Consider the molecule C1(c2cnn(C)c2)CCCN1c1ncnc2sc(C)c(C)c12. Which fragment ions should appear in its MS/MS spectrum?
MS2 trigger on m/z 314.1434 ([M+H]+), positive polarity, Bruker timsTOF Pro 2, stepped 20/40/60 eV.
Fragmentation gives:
strong (>30%): 135.0922 [C8H11N2+] 314.1438 [C16H20N5S+]
medium (5-30%): 93.0577 [C6H7N+] 94.0655 [C6H8N+] 95.0609 [C5H7N2+] 108.0809 [C7H10N+] 120.0686 [C7H8N2+] 133.0764 [C8H9N2+] 163.0331 [C8H7N2S+] 192.0593 [C9H10N3S+] 232.0906 [C12H14N3S+]
weak (<5%): 77.0391
